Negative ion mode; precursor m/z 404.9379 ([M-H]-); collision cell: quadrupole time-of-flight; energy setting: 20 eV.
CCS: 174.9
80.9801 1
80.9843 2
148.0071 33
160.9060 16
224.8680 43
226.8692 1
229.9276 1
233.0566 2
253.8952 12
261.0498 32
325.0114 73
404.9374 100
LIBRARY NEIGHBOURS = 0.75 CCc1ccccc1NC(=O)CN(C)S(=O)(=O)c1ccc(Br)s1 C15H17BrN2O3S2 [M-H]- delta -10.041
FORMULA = C13H12BrFN2O3S2
FRAGMENTS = 325.0114 C13H10FN2O3S2-, 253.8952 C5H5BrNO2S2-, 224.8680 C4H2BrO2S2-, 160.9060 C4H2BrS-
GROUPS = amide, sulfonamide, benzene ring, thiophene, aryl fluoride, aryl bromide
NAME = N-(3-fluorophenyl)-2-(N-methyl-5-bromothiophene-2-sulfonamido)acetamide
SMILES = c1(F)cccc(NC(=O)CN(C)S(=O)(=O)c2ccc(Br)s2)c1
